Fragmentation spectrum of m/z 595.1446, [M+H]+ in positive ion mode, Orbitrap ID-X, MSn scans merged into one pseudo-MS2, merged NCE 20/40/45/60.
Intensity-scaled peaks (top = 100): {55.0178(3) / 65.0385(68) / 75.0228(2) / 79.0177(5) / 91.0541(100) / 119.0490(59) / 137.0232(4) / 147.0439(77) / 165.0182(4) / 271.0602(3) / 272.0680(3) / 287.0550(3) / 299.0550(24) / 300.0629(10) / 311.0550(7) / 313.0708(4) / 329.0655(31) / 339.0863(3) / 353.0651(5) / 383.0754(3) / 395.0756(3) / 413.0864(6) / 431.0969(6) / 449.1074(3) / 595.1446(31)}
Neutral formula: C30H26O13. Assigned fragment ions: 147.0439 C9H7O2+; 91.0541 C7H7+; 65.0385 C5H5+. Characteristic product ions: 147.0439 = coumaroyl acylium; 91.0541 = benzyl/tropylium. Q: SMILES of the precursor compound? O=C(C=Cc1ccc(O)cc1)OC1C(c2c(O)cc(O)c3c(=O)cc(-c4ccc(O)c(O)c4)oc23)OC(CO)C(O)C1O. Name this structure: Orientin-2''-O-p-trans-coumarate. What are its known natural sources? Trigonella foenum-graecum.
